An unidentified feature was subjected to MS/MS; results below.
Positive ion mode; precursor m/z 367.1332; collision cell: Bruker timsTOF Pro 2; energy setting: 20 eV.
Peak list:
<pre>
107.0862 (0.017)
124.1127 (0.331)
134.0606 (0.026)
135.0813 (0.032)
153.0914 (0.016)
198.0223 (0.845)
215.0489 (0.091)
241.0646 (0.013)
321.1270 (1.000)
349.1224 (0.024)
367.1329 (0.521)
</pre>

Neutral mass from [M+H]+: 367.1332 - 1.0073 = 366.1259 Da.
The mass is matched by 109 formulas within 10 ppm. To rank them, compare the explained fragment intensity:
C10H22N8O3S2 +0.8 ppm, 100%
C15H16F2N6O3 +2.0 ppm, 100%
C17H22N2O5S +2.7 ppm, 100%
C19H19N4O2P +3.7 ppm, 100%
Both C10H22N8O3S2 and C17H22N2O5S rationalize the MS/MS pattern to the same extent, and the correct formula is C17H22N2O5S (+2.7 ppm, RDBE 8).
Consistent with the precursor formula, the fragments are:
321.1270 C16H21N2O3S+, loss of formic acid (or H2O + CO) (CH2O2)
198.0223 C8H8NO3S+, loss of C9H15NO2
135.0813 C9H11O+, loss of C8H12N2O4S
124.1127 C8H14N+, loss of C9H9NO5S
Which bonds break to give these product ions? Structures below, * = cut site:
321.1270 *C1CC2CCCCC2N1C(=O)c1ccc(S(=O)(=O)NC)cc1
198.0223 *C(=O)c1ccc(S(=O)(=O)NC)cc1
124.1127 *C1CC2CCCCC2N1*
Confirmed: CNS(=O)(=O)c1ccc(C(=O)N2C(C(=O)O)CC3CCCCC32)cc1 (C17H22N2O5S).
Stereochemistry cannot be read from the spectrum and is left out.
